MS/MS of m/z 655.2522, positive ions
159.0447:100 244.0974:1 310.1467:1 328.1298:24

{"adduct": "[2M+H]+", "formula": "C17H17N3O4", "smiles": "Cc1nc(C2COCCN2C(=O)c2c(C)oc3ccccc23)no1", "instrument": "Bruker timsTOF Pro 2", "collision_energy": "40 eV", "ccs": "242.2"}
